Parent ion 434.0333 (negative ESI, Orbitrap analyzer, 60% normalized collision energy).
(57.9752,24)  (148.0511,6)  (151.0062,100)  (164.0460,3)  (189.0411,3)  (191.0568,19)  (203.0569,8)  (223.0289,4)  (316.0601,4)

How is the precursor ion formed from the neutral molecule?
[M-H]-
Composition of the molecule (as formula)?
C17H14ClN5O5S
SMILES:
O=C(O)CCc1nc2c(=O)[nH]c(SCC(=O)Nc3cccc(Cl)c3)nc2[nH]c1=O
